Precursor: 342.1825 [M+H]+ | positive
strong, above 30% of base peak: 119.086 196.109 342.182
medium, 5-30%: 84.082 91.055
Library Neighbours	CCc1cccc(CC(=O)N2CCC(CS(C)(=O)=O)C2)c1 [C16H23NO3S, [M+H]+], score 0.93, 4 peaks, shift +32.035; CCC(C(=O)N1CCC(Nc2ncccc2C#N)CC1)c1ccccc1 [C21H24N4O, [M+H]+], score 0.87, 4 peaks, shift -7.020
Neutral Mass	341.1739
Formula	C19H23N3O3
Fragments	196.109 C9H14N3O2+, 119.086 C9H11+, 91.055 C7H7+
Smiles	CCC(C(=O)N1CCC(NC(=O)c2ccon2)CC1)c1ccccc1
Instrument	Bruker timsTOF Pro 2
Collision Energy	20 eV
Ccs	185.5
